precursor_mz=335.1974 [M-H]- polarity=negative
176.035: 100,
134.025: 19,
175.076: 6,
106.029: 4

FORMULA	C18H28N2O4
PRECURSOR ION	C18H27N2O4-
FRAGMENTS	176.035 C9H6NO3-, 175.076 C11H11O2-
CLASS	Organooxygen compounds / Carbonyl compounds
SMILES	CCCC(=O)Nc1ccc(OCC(O)CNC(C)C)c(C(C)=O)c1
NAME	acebutolol
INSTRUMENT	Orbitrap ID-X
COLLISION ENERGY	NCE 60%
